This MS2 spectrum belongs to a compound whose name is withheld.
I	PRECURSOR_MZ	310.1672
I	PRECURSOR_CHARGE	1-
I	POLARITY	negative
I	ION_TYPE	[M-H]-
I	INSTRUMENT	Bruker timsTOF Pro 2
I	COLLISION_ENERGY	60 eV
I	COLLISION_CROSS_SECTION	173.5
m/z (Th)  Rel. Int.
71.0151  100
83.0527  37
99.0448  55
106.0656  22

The [M-H]- assignment implies a neutral mass of 310.1672 + 1.0073 = 311.1745 Da.
10 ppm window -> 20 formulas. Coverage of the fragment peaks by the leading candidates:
C13H26FNO6 +0.2 ppm, 73%
C16H25NO5 +3.9 ppm, 83%
C14H22FN5O2 -4.1 ppm, 83%
C15H26N3O2P -5.7 ppm, 83%
Tied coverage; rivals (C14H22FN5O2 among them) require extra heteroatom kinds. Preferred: C16H25NO5, +3.9 ppm, RDBE 5.
Working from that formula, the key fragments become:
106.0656 C7H8N-, loss of C9H16O5
99.0448 C5H7O2-, loss of C11H17NO3
71.0151 C3H3O2-, loss of C13H21NO3
Proposed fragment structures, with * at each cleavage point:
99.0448 *C1(C(=O)O)CCC1
Answer: C16H25NO5, C1CCCC1OC(=O)N1CCCC(O)(C2(C(=O)O)CCC2)C1
